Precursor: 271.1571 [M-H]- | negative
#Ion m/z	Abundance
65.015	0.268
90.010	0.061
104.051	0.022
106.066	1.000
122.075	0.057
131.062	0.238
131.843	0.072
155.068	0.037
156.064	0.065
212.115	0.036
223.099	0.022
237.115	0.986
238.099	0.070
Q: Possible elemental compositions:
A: C7H22ClFN8 (+1.4 ppm), C15H20N4O (+2.4 ppm), C15H28S2 (+4.2 ppm), C9H22F2N4O3 (-6.0 ppm), C10H20F4N4 (+7.2 ppm); 11 CHNOPSFCl formulas within 10 ppm
Q: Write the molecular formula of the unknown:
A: C15H20N4O
Q: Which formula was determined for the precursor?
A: C15H19N4O-
Q: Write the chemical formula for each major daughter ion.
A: 238.099 C14H12N3O-; 237.115 C14H13N4-; 106.066 C7H8N-
Q: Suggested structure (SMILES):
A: Cc1ccc(-n2nc(C(C)(C)C)cc2NC(N)=O)cc1
Q: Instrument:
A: Bruker timsTOF Pro 2
Q: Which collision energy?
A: 60 eV
Q: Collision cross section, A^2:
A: 174.6
